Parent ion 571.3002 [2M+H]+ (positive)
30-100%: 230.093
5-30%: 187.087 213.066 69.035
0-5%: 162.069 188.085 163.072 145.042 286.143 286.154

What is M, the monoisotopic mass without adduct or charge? 285.1477. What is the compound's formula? C16H19N3O2. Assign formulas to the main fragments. 230.093 C12H12N3O2+, 213.066 C12H9N2O2+, 187.087 C11H11N2O+, 69.035 C4H5O+. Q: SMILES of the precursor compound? CC(C)(C)NC(=O)c1cccc(-c2noc(C3CC3)n2)c1. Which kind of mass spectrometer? Bruker timsTOF Pro 2. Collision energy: 60 eV. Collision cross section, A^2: 233.8.
